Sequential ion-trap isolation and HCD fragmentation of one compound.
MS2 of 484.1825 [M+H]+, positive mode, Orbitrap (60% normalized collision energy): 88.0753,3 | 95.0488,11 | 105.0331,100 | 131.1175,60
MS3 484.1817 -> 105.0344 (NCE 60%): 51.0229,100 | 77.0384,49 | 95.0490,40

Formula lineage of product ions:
C26H31ClN3O2S+ -(C19H26ClN3OS)-> C7H5O+
Which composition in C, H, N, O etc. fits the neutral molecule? C26H30ClN3O2S
Proposed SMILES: CCc1cc(C(c2ccc(Cl)cc2)N2CCN(CCO)CC2)c(NC(=O)c2ccccc2)s1
